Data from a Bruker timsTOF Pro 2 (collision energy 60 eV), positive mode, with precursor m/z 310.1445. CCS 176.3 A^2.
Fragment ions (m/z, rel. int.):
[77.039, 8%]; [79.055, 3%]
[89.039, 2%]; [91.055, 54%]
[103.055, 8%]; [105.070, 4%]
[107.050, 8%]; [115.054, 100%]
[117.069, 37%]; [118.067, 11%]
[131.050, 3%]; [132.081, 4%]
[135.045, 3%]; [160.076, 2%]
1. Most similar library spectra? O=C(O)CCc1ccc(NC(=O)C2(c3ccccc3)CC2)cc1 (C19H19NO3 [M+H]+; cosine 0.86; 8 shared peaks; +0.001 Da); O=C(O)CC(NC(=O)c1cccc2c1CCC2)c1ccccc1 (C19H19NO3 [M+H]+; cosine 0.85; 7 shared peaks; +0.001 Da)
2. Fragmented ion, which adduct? [M+H]+
3. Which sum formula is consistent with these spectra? C19H19NO3
4. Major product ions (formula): 118.067 C8H8N+; 117.069 C9H9+; 115.054 C9H7+; 107.050 C7H7O+; 105.070 C8H9+; 103.055 C8H7+; 91.055 C7H7+; 77.039 C6H5+
5. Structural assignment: CC1c2ccccc2CN1C(=O)CCc1ccc(C(=O)O)cc1
